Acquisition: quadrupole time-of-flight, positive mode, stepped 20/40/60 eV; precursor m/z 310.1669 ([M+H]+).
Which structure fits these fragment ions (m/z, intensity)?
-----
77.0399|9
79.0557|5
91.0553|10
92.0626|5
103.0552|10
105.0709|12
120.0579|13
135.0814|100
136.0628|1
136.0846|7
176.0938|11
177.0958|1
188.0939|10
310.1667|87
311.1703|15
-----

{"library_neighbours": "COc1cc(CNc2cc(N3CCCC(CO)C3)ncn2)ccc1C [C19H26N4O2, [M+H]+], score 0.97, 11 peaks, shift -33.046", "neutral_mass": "309.1590", "formula": "C17H19N5O", "smiles": "COc1cc(CNc2ncnc3c2ncn3C2CC2)ccc1C"}
